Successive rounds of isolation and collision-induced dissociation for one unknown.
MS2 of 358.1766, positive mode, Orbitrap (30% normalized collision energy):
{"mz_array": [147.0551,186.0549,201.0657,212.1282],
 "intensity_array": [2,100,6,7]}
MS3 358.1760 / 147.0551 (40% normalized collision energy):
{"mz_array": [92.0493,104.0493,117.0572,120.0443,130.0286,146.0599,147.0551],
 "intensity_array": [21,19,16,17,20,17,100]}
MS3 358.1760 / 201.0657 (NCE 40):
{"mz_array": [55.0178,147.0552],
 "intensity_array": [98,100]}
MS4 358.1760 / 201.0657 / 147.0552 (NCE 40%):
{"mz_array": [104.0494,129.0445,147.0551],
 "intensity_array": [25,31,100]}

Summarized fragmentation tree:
C19H24N3O4+, minus C11H17NO3 gives C8H7N2O+
C19H24N3O4+, minus C8H15NO2 gives C11H9N2O2+, minus C3H2O gives C8H7N2O+
ADDUCT: [M+H]+
FORMULA: C19H23N3O4
SMILES: CCOC(=O)N1CCC(NC(=O)c2c(OC)cnc3ccccc23)CC1
